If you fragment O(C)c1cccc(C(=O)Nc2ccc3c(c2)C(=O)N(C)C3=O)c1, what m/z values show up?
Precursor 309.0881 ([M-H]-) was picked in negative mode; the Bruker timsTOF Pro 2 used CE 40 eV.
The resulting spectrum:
Major (above 30% of base peak): [294.064 293.056 92.026]
Moderate (5-30%): [309.088 265.061 201.030]
Minor (below 5%): [250.050 176.035 174.043]
